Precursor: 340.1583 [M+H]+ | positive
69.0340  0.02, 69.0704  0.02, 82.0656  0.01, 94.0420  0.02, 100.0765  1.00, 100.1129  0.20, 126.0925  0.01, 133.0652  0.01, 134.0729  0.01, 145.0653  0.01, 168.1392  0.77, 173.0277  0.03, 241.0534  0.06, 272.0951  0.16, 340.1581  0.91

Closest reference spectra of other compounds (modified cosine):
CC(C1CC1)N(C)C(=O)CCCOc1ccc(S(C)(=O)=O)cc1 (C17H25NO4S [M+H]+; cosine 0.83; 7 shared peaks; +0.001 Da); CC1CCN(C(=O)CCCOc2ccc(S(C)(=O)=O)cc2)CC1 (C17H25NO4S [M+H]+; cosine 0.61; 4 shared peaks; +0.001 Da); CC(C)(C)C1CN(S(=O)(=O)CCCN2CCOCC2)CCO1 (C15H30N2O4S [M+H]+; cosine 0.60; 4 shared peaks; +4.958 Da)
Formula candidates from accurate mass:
C17H25NO4S (+1.8 ppm), C13H24F2N3O3P (-3.9 ppm), C18H26FNS2 (+5.8 ppm), C14H21N5O5 (-9.6 ppm); 42 CHNOPSFCl formulas within 10 ppm
Provide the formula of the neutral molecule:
C17H25NO4S
Calc. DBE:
6
What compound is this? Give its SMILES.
CN(C(=O)CCCOc1ccc(S(C)(=O)=O)cc1)C1CCCC1
Which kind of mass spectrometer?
Bruker timsTOF Pro 2
Energy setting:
stepped 20/40/60 eV
Collision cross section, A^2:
191.7
